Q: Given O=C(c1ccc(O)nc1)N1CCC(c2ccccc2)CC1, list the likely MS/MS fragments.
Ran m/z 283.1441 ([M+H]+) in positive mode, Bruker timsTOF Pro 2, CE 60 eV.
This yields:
Peak m/z:
66.034; 70.029; 78.034; 79.017; 91.054; 94.029; 95.013; 103.054; 105.070; 106.029; 115.054; 117.070; 122.024; 124.039; 128.062; 129.070
Abund:
178; 56; 133; 43; 498; 1000; 90; 48; 89; 55; 233; 147; 867; 75; 58; 78
annotation:
C4H4N+; C3H4NO+; C5H4N+; C5H3O+; C7H7+; C5H4NO+; -; C8H7+; C8H9+; C6H4NO+; C9H7+; C9H9+; C6H4NO2+; C6H6NO2+; C10H8+; C10H9+
